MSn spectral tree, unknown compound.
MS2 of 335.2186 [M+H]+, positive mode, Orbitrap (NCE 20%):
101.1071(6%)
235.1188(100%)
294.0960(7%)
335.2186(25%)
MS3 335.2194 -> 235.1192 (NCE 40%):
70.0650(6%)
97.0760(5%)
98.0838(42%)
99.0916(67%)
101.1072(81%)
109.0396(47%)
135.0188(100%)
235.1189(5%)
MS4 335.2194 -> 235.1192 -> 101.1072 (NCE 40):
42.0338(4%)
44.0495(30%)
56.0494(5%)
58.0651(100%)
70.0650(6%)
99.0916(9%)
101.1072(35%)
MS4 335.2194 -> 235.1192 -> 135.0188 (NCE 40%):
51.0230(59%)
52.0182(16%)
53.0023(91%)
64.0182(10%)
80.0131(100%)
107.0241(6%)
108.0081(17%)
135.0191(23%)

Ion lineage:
C16H27N6O2+ -(C5H12N2)-> C11H15N4O2+ -(C6H2N2O2)-> C5H13N2+
C16H27N6O2+ -(C5H12N2)-> C11H15N4O2+ -(C5H12N2)-> C6H3N2O2+
Formula	C16H26N6O2
Smiles	CN1CCN(C(=O)Cc2[nH]ncc2C(=O)N2CCN(C)CC2)CC1
